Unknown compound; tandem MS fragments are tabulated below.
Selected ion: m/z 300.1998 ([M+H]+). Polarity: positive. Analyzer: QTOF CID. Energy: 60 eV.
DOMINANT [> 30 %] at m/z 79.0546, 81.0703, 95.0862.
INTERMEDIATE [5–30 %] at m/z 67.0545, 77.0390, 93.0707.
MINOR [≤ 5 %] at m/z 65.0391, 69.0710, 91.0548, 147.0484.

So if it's [M+H]+, the molecule itself is 300.1998 - 1.0073 = 299.1925 Da.
Candidates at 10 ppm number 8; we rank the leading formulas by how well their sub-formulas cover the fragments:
C14H23F2N5 +1.2 ppm, 100%
C16H29NO2S +2.1 ppm, 100%
C16H26FNO3 +9.5 ppm, 98%
C11H24F3N5O -2.6 ppm, 7%
C9H26FN7OS +7.2 ppm, 5%
Tied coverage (C16H29NO2S / C14H23F2N5). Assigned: C16H29NO2S | +2.1 ppm | RDBE 3
Fragment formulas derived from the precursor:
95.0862 C7H11+, loss of C9H19NO2S
81.0703 C6H9+, loss of C10H21NO2S
79.0546 C6H7+, loss of C10H23NO2S
77.0390 C6H5+, loss of C10H25NO2S
67.0545 C5H7+, loss of C11H23NO2S
Rough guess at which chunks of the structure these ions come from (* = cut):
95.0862 *CC1(*)CCCCC1
81.0703 *C1(*)CCCCC1
79.0546 *C1(*)CCCCC1
Answer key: 4-[({spiro[4.5]decan-1-yl}amino)methyl]-1lambda6-thiane-1,1-dione (C16H29NO2S); SMILES O=S1(=O)CCC(CNC2CCCC23CCCCC3)CC1
